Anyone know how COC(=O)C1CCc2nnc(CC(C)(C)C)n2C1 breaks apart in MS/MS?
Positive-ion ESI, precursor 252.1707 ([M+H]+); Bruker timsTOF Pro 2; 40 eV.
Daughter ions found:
strong (over 30%) | 136.0873 [C7H10N3+]; 196.1088 [C9H14N3O2+]; 252.1716 [C13H22N3O2+]
medium (5 to 30%) | 164.0824 [C8H10N3O+]; 195.1006 [C9H13N3O2+]; 192.1500 [C11H18N3+]; 95.0611
CCS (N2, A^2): 156.6
